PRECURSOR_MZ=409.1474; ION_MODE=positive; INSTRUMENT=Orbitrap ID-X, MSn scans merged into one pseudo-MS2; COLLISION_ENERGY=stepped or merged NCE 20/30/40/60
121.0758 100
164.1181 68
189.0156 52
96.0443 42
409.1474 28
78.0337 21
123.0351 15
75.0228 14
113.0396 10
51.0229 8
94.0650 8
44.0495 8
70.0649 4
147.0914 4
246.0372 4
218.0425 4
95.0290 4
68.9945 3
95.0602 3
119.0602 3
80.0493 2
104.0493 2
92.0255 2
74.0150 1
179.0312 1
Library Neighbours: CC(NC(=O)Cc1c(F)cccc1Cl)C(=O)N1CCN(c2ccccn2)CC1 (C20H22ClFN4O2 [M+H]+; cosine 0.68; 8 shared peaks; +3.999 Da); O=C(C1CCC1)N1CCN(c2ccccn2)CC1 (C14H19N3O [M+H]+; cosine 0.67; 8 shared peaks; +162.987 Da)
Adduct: [M+H]+
Candidate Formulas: C27H21ClN2 (+2.0 ppm), C19H19F3N4O3 (-2.0 ppm), C14H22F2N6O4S (+2.4 ppm); 92 CHNOPSFCl formulas within 5 ppm
Formula: C19H19F3N4O3
Fragments: 189.0156 C8H4F3O2+, 164.1181 C9H14N3+, 121.0758 C7H9N2+
Smiles: O=C(NCC(=O)N1CCN(c2ccccn2)CC1)c1ccc(OC(F)(F)F)cc1
Name: N-{2-OXO-2-[4-(PYRIDIN-2-YL)PIPERAZIN-1-YL]ETHYL}-4-(TRIFLUOROMETHOXY)BENZAMIDE
